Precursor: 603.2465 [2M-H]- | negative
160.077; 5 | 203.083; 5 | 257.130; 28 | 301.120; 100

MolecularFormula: C16H18N2O4
List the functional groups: carboxylic acid, amide, lactam, benzene ring, pyrrolidine
Assigned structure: c1ccc(N2CCCC2=O)cc1C(=O)N1CCC(C(=O)O)C1
MS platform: Bruker timsTOF Pro 2
Collision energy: stepped 20/40/60 eV
CCS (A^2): 232.6
